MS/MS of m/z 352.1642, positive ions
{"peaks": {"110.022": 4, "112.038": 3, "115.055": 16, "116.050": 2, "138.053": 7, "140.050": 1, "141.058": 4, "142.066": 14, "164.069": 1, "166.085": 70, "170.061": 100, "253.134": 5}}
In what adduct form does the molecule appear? [M+H]+. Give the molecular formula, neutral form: C18H20F3N3O. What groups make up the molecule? amide, tertiary amine, nitrile, benzene ring, piperidine, trifluoromethyl. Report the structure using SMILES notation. N#CC1(c2ccc(C(=O)NC3CCCN(CC(F)(F)F)C3)cc2)CC1. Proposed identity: 4-(1-cyanocyclopropyl)-N-[1-(2,2,2-trifluoroethyl)piperidin-3-yl]benzamide. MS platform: Bruker timsTOF Pro 2. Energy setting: 40 eV. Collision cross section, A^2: 187.9.
